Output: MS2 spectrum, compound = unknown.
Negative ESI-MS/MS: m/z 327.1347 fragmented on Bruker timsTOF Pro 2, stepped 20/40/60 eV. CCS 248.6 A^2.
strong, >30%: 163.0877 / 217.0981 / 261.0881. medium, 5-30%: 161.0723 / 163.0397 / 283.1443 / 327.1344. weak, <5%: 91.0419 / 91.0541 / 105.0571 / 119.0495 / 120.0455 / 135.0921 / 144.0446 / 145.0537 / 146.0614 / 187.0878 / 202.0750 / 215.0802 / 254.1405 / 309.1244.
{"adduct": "[M-H]-", "formula": "C18H20N2O4", "groups": "carboxylic acid; amide; benzene ring", "smiles": "CN(C)C(=O)c1cccc(NC(=O)C2C3C=CC(C3)C2C(=O)O)c1"}
